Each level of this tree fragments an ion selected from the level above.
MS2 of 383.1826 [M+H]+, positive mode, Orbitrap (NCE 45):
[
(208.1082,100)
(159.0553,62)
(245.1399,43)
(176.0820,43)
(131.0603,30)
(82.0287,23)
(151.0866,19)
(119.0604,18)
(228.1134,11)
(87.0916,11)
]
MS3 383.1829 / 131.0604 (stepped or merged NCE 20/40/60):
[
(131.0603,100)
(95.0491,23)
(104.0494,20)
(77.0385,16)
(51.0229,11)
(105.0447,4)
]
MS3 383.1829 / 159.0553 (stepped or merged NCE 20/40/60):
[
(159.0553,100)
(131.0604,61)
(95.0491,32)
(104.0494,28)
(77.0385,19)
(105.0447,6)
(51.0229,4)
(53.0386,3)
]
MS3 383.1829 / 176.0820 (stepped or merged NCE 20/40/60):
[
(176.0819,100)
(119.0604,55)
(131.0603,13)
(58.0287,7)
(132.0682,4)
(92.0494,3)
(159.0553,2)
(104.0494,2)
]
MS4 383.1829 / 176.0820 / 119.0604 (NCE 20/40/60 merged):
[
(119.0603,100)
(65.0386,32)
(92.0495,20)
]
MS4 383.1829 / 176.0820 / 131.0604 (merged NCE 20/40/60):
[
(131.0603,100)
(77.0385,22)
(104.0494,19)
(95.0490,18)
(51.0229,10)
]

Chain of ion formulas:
C19H23N6O3+, minus C11H16N4O3 gives C8H7N2+
C19H23N6O3+, minus C10H16N4O2 gives C9H7N2O+
C19H23N6O3+, minus C10H13N3O2 gives C9H10N3O+, minus C2H3NO gives C7H7N2+
C19H23N6O3+, minus C10H13N3O2 gives C9H10N3O+, minus CH3NO gives C8H7N2+
Question: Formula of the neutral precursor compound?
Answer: C19H22N6O3
Question: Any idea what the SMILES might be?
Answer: Cn1c(N2CCC(NC(=O)Cn3cnc4ccccc43)C2)cc(=O)n(C)c1=O
